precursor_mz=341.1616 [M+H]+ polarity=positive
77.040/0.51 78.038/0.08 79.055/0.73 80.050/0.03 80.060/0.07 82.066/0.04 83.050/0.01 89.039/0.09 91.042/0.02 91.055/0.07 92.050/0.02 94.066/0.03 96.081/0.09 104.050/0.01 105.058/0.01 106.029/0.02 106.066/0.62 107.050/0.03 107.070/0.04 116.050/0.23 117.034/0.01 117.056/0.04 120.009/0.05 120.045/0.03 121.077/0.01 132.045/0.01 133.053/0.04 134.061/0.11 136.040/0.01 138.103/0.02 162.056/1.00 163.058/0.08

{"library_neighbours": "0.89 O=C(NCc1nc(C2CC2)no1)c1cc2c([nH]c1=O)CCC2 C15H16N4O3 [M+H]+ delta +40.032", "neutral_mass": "340.1535", "candidate_formulas": "C11H20N10OS (+0.3 ppm), C13H23F3N4OS (-0.4 ppm), C18H20N4O3 (+2.3 ppm), C13H21ClN8O (+4.8 ppm), C16H30Cl2O3 (-8.5 ppm); 48 CHNOPSFCl formulas within 10 ppm", "formula": "C18H20N4O3", "precursor_ion": "C18H21N4O3+", "groups": "amide, pyridine, pyrrolidine", "smiles": "Cc1nnc(C23CCC2CCN3C(=O)c2ccc(C3CC3)nc2O)o1", "instrument": "Bruker timsTOF Pro 2", "collision_energy": "60 eV", "ccs": "181.1"}
